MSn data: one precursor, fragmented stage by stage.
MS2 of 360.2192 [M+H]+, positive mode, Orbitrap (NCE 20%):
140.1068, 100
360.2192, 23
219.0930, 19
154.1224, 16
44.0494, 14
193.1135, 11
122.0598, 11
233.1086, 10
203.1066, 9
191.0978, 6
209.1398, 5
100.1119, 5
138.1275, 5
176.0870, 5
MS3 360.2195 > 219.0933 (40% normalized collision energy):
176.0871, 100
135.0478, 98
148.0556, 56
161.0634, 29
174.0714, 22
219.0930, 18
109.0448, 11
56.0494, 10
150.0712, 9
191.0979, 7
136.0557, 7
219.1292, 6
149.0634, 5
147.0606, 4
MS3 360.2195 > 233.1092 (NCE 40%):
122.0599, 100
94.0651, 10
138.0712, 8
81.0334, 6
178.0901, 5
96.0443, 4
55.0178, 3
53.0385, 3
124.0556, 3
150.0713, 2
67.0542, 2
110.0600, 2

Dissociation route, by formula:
C19H27FN5O+ -(C7H15N3)-> C12H12FN2O+
FORMULA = C19H26FN5O
SMILES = CC(C)CCn1cc(C(=O)N2CCN(c3cccc(F)c3)CC2C)nn1
NAME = 4-(3-fluorophenyl)-2-methyl-1-[1-(3-methylbutyl)-1H-1,2,3-triazole-4-carbonyl]piperazine
